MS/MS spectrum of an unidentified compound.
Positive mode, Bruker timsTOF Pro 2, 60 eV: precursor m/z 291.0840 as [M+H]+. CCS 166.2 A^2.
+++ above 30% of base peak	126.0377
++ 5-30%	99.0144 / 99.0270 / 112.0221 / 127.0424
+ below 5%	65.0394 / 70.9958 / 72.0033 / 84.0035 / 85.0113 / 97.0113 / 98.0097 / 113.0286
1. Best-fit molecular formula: C11H18N2O3S2
2. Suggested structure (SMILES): Cc1ncsc1CCS(=O)(=O)N1CCC(O)CC1
